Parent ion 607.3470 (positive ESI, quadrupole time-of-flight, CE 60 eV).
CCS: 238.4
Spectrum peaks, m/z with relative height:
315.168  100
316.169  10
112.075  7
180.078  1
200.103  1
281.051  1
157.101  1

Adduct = [2M+Na]+
Formula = C16H24N2O3
Precursor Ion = C32H48N4NaO6+
Smiles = CCC(CO)NC(=O)NCC1CCOC1c1ccccc1
Name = 3-[(2S)-1-hydroxybutan-2-yl]-1-[(2-phenyloxolan-3-yl)methyl]urea
